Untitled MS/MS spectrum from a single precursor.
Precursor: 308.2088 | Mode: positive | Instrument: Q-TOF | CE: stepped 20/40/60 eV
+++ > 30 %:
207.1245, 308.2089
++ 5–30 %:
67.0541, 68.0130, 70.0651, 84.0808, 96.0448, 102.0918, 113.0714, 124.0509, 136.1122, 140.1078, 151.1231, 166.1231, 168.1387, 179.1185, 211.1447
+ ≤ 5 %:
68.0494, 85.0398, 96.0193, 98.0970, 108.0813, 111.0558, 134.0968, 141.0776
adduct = [M+H]+
formula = C15H25N5O2
smiles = C1(NC(=O)c2cnnn2CC)CCCC1N1CCC(OC)C1
